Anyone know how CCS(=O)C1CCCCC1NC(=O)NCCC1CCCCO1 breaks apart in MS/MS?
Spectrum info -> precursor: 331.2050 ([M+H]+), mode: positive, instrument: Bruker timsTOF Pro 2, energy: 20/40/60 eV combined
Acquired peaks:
strong (>30%): 81.070 98.097 130.124 176.111
medium (5-30%): 79.054 124.077 178.107 202.090 331.205
weak (<5%): 71.049 95.086 113.097
